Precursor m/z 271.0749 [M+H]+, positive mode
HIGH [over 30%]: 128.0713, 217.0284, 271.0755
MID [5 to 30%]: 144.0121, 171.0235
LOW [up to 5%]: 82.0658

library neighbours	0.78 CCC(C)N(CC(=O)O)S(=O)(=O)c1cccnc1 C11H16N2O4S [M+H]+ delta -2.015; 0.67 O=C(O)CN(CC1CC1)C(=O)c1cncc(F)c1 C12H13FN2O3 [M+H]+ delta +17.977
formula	C11H14N2O4S
groups	carboxylic acid, sulfonamide, pyridine
smiles	O=C(O)CN(C1CCC1)S(=O)(=O)c1cccnc1
instrument	Bruker timsTOF Pro 2
collision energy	20 eV
ccs	157.9
